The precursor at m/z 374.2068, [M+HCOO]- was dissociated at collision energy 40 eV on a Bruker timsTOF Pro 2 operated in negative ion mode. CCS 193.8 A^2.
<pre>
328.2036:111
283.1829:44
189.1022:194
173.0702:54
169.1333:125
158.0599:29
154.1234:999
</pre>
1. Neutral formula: C19H27N3O2
2. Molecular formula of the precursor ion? C20H28N3O4-
3. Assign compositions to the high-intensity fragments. 189.1022 C11H13N2O-; 169.1333 C9H17N2O-; 154.1234 C9H16NO-
4. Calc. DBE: 8
5. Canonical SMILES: NC(=O)C1Cc2ccccc2CN1CC(=O)NCC1CCCCC1
6. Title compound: 2-{[(cyclohexylmethyl)carbamoyl]methyl}-1,2,3,4-tetrahydroisoquinoline-3-carboxamide
